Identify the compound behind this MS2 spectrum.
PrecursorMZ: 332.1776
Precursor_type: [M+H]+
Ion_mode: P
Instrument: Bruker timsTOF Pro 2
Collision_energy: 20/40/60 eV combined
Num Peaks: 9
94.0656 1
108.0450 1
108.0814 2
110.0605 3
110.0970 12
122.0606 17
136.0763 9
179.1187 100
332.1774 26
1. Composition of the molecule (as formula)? C18H22FN3O2
2. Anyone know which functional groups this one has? amide, tertiary amine, benzene ring, piperidine, aryl fluoride
3. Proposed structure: Cc1ccc(NC(=O)C(C)N2CCC(c3ncco3)CC2)cc1F
